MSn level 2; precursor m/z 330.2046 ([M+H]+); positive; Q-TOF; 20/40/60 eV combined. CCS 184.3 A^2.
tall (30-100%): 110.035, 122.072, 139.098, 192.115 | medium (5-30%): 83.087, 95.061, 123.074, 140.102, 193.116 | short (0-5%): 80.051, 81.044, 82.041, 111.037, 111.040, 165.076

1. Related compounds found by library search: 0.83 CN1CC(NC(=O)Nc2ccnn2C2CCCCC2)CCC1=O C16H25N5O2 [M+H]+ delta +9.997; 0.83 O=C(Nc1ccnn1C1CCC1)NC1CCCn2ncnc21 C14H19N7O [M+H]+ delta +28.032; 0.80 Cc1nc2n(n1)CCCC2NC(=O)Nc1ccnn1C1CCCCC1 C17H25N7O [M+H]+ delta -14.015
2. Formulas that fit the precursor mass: C14H28N5O2P (-2.2 ppm), C16H23N7O (+2.8 ppm), C21H25F2N (+5.5 ppm); 23 CHNOPSFCl formulas within 10 ppm
3. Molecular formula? C16H23N7O
4. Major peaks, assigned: 192.115 C10H14N3O+, 139.098 C6H11N4+, 122.072 C6H8N3+, 110.035 C4H4N3O+, 83.087 C6H11+
5. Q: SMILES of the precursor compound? c1cc(NC(=O)NCCNc2ncccn2)n(C2CCCCC2)n1
